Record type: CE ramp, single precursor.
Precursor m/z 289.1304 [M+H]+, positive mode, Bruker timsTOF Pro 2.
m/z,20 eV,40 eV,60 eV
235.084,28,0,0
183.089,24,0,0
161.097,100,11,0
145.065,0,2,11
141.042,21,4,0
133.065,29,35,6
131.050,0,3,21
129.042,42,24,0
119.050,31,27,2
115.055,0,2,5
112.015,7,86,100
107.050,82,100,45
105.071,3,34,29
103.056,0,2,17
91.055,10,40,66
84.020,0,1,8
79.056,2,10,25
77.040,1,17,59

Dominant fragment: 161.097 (C11H13O+) at low energy, 112.015 (C3H2N3O2+) at high energy.
Q: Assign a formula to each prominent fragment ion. 235.084 C10H11N4O3+, 161.097 C11H13O+, 145.065 C10H9O+, 141.042 C4H5N4O2+, 133.065 C9H9O+, 131.050 C9H7O+, 129.042 C3H5N4O2+, 119.050 C8H7O+. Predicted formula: C14H16N4O3. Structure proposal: O=C(NCc1ccccc1OC1CCC1)c1nc(=O)[nH][nH]1.
